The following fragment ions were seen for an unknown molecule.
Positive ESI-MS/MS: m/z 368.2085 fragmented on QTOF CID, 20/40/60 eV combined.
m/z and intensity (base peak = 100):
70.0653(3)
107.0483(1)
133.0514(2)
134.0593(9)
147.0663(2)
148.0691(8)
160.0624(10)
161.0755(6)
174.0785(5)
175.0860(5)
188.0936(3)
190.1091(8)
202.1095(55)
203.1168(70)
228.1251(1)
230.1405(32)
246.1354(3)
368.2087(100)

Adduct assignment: [M+H]+
Give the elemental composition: C20H25N5O2
Deduced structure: Cc1cccc(C)c1OCC(O)Cn1cnc2c(N3CCCC3)ncnc21
